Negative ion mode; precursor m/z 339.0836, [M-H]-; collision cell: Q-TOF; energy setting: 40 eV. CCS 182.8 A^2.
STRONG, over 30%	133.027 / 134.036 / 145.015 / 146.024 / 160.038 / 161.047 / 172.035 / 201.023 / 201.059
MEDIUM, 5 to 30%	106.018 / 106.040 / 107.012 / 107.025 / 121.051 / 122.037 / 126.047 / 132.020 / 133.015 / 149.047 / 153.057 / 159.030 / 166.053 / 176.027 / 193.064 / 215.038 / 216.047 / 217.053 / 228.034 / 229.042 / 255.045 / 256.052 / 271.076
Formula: C15H15ClF2N4O
Smiles: Cn1ncc(NC(=O)N2CC(c3ccc(Cl)cc3)C2)c1C(F)F
Name: 3-(4-chlorophenyl)-N-[5-(difluoromethyl)-1-methyl-1H-pyrazol-4-yl]azetidine-1-carboxamide
